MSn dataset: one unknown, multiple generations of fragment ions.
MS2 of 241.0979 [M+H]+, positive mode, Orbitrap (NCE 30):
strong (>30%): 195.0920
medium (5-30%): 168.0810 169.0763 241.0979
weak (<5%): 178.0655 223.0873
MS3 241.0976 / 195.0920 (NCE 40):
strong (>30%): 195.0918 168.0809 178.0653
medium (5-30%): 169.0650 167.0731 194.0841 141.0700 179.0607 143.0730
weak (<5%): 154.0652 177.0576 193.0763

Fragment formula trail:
C14H13N2O2+, minus CH2O2 gives C13H11N2+
Composition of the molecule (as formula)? C14H12N2O2
Structure, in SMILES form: Nc1ccc(C=Cc2cccc(C(=O)O)n2)cc1
